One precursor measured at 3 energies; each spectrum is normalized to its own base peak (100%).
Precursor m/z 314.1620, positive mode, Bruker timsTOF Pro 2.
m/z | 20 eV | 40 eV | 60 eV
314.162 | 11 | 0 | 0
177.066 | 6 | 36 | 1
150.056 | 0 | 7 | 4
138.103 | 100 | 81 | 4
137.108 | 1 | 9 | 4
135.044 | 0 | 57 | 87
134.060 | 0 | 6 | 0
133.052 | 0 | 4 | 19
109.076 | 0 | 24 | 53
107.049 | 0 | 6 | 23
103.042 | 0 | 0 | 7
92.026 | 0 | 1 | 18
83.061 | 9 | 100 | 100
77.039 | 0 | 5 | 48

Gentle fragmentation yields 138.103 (C7H12N3+) as the main ion, while stronger fragmentation makes 83.061 (C4H7N2+) the main ion.
Adduct	[M+H]+
Formula	C16H19N5O2
Smiles	COc1ccc(-c2nnc(CNCCn3cc(C)cn3)o2)cc1
